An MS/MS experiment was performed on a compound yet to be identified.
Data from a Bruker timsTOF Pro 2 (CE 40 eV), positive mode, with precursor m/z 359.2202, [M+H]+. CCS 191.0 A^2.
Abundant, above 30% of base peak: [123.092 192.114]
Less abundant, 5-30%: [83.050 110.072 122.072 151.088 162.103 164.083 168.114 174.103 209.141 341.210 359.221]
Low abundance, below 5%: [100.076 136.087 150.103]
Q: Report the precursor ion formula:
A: C18H27N6O2+
Q: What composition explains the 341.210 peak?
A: C18H25N6O+
Q: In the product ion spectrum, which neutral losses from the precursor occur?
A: H2O (water) to 341.210
Q: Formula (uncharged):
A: C18H26N6O2
Q: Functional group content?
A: amide; aniline nitrogen; pyrazole; pyrimidine
Q: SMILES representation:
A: Cc1nccc(NC2COCCC2NC(=O)Cc2c(C)nn(C)c2C)n1
